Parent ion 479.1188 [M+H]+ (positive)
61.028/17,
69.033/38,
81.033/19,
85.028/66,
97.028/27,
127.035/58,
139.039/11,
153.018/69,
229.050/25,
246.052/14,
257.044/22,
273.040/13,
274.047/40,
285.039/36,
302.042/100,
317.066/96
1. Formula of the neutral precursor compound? C22H22O12
2. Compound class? Flavonoid glycosides
3. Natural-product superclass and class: Shikimates and Phenylpropanoids / Flavonoids / Flavonols
4. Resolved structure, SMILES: C1(O)C(O)C(CO)OC(Oc2c(-c3ccc(O)c(OC)c3)oc3cc(O)cc(O)c3c2=O)C1O
5. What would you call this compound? isorhamnetin-3-O-glucoside
6. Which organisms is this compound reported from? Ginkgo biloba, Brassica rapa, Anthyllis onobrychoides, Warburgia stuhlmannii and 64 more
7. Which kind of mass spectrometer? Orbitrap ID-X
8. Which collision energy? NCE 60%
